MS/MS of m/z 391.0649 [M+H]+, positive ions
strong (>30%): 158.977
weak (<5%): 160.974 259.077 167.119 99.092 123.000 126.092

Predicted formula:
C16H20Cl2N2O3S
Can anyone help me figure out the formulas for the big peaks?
158.977 C7H5Cl2+
Compound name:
1-cyclopropanecarbonyl-4-[(2,4-dichlorophenyl)methanesulfonyl]-1,4-diazepane
Putative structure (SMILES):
O=C(C1CC1)N1CCCN(S(=O)(=O)Cc2ccc(Cl)cc2Cl)CC1
Which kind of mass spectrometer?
Bruker timsTOF Pro 2
Which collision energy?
40 eV
Collision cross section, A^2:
179.4
